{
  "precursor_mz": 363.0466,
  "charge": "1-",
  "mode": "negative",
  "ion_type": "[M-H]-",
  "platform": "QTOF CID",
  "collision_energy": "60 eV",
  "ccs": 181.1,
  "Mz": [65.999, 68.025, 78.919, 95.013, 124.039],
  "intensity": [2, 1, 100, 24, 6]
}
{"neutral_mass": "364.0535", "formula": "C15H17BrN4O2", "rdbe": "9", "smiles": "O=C(NCC1(c2cccc(Br)c2)CCOCC1)c1c[nH]nn1", "name": "N-{[4-(3-bromophenyl)oxan-4-yl]methyl}-1H-1,2,3-triazole-4-carboxamide"}
